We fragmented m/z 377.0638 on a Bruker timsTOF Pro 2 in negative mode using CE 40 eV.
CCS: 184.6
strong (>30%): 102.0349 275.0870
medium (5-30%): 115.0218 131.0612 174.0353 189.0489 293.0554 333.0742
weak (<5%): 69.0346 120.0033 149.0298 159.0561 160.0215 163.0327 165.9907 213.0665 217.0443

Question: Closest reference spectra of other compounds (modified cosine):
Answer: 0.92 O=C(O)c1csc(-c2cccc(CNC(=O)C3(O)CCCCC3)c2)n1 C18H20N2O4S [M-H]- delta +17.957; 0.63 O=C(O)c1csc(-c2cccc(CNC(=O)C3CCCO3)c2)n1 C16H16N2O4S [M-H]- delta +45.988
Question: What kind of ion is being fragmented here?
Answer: [M-H]-
Question: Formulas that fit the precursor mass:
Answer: C17H18N2O4S2 (+0.7 ppm), C11H19N6O3PS2 (+3.5 ppm), C17H18F4OS2 (-6.5 ppm); 172 CHNOPSFCl formulas within 10 ppm
Question: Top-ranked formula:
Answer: C17H18N2O4S2
Question: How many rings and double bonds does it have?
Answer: 10
Question: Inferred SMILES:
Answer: O=C(O)c1csc(-c2cccc(CNC(=O)C3(O)CCSCC3)c2)n1
